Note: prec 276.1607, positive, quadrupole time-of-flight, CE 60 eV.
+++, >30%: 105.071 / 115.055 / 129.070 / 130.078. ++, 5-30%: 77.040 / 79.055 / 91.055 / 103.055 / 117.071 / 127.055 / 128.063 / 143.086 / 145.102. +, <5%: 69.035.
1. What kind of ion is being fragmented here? [M+H]+
2. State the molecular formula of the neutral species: C16H21NO3
3. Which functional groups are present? amide; alcohol; benzene ring
4. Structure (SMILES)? Cc1ccc2c(c1)C(NC(=O)C1(O)CCOC1)CCC2
